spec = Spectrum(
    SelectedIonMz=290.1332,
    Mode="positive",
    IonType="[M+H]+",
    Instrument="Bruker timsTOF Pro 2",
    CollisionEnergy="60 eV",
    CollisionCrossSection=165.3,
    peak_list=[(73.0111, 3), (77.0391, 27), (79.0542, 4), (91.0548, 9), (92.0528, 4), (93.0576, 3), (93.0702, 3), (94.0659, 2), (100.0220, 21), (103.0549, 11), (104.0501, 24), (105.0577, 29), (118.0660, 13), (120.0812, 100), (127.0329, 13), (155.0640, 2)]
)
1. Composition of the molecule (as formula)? C15H19N3OS
2. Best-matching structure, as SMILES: c1(C)csc(N(CC)C(=O)CN(C)c2ccccc2)n1
3. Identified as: N-ethyl-2-[methyl(phenyl)amino]-N-(4-methyl-1,3-thiazol-2-yl)acetamide
